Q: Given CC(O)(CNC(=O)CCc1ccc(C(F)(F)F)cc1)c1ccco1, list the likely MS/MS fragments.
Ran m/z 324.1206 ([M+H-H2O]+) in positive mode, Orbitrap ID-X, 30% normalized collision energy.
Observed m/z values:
DOMINANT, above 30% of base peak: 124.076 [C7H10NO+]
INTERMEDIATE, 5-30%: 173.057 [C9H8F3+], 96.081 [C6H10N+], 83.049 [C5H7O+]
MINOR, below 5%: 187.018
